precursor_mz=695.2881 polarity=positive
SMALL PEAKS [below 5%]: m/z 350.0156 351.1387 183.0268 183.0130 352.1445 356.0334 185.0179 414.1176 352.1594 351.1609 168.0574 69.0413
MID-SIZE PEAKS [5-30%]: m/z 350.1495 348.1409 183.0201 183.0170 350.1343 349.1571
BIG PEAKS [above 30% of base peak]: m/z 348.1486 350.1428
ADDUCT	[2M+H]+
NEUTRAL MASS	347.1401
FORMULA	C18H22ClN3O2
PRECURSOR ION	C36H45Cl2N6O4+
SMILES	CCOc1cc(Cl)ccc1C(=O)N1CCC(Cc2cnn(C)c2)C1
INSTRUMENT	Bruker timsTOF Pro 2
COLLISION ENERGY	40 eV
